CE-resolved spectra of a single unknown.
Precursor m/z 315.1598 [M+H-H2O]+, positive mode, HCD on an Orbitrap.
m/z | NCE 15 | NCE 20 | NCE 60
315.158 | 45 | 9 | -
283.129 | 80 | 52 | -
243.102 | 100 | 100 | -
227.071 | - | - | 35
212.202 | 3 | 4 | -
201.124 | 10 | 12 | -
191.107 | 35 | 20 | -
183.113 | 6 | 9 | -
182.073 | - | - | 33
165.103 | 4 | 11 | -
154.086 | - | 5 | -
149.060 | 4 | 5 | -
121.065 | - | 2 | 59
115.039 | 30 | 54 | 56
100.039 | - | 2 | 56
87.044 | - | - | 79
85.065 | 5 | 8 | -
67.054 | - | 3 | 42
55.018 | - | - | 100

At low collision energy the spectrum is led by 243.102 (C15H15O3+); at high energy, 55.018 (C3H3O+) takes over.
Which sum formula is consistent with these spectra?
C19H24O5
Annotation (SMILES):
Cc1cc(O)cc(Oc2cc(C)c(CC(O)C(C)(C)O)c(O)c2)c1
